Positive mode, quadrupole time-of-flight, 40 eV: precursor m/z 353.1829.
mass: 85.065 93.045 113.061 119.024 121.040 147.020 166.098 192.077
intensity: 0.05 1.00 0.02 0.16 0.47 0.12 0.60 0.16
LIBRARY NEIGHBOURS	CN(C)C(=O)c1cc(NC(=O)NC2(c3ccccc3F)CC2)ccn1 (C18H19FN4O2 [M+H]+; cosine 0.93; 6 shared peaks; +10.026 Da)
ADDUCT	[M+H]+
FORMULA	C16H24N4O5
RDBE	7
GROUPS	ester; amide; methoxy; urea; pyridine
SMILES	COCC(C)(CC(=O)OC)NC(=O)Nc1ccnc(C(=O)N(C)C)c1
